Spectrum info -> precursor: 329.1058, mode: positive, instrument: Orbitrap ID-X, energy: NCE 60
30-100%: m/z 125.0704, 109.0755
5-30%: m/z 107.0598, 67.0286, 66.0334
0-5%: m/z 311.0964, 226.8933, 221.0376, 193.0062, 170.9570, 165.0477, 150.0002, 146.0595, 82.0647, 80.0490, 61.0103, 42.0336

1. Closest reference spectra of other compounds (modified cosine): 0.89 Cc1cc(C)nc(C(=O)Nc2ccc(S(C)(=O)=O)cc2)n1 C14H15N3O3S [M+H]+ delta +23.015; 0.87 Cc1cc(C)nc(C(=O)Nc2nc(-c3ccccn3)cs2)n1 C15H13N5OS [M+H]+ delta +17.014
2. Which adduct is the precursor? [M+H]+
3. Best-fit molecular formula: C16H16N4O2S
4. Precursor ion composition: C16H17N4O2S+
5. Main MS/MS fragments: 109.0755 C6H9N2+, 107.0598 C6H7N2+
6. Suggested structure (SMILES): N(C(=O)c1nc(C)cc(C)n1)c1nc2ccc(OCC)cc2s1
